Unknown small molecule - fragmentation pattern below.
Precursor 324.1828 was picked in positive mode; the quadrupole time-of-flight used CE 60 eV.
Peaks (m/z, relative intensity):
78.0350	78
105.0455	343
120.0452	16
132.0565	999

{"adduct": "[M+H]+", "formula": "C18H21N5O", "smiles": "CCN(CC)C(=O)c1ccc(NCc2cnc3ccnn3c2)cc1"}
